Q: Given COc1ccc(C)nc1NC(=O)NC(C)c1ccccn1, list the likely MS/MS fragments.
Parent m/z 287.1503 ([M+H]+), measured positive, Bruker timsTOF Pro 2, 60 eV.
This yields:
strong (>30%): 92.0502 106.0661 150.0432
medium (5-30%): 78.0344 94.0532 107.0370 122.0483 124.0639 165.0671
weak (<5%): 121.0405 122.0605 149.0353
CCS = 166.6
